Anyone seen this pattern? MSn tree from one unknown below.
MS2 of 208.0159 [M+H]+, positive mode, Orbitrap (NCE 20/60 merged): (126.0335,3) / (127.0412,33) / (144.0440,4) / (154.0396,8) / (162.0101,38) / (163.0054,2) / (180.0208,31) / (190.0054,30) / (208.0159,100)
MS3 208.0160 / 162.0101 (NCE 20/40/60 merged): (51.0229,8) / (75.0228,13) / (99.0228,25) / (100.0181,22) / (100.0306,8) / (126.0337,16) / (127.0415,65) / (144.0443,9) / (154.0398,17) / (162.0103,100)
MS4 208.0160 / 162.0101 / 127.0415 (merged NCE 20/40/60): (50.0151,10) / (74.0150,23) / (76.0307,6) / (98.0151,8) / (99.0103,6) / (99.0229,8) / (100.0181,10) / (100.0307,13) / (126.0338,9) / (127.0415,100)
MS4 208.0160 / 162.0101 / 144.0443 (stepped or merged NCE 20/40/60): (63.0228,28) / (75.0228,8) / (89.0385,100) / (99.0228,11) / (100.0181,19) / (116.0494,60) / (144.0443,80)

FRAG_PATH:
C10H7ClNO2+, minus CH2O2 gives C9H5ClN+, minus Cl gives C9H5N+
What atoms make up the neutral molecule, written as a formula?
C10H6ClNO2
Structural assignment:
n1cccc2cc(Cl)cc(C(=O)O)c12
Library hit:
6-chloroquinoline-8-carboxylic acid
